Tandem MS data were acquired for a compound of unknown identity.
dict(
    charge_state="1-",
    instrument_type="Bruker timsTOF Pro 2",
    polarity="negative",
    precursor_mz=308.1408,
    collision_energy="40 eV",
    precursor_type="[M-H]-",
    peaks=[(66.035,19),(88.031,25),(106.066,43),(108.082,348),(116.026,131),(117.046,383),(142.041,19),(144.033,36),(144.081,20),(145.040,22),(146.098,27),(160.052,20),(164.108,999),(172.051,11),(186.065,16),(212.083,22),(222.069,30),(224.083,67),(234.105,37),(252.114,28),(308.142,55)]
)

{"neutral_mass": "309.1477", "precursor_ion": "C18H18N3O2-", "fragments": "234.105 C15H12N3-; 224.083 C13H10N3O-; 164.108 C10H14NO-; 144.033 C8H4N2O-; 117.046 C7H5N2-; 108.082 C7H10N-; 106.066 C7H8N-", "neutral_losses": "C3H6O2 (C3H6O2 (methyl acetate or propionic acid)) to 234.105", "formula": "C18H19N3O2", "rdbe": "11", "groups": "amide, benzene ring, pyrrolidine, furan, pyrazole", "smiles": "CCc1ccc(C2CCCN2C(=O)c2n[nH]c3ccccc23)o1"}
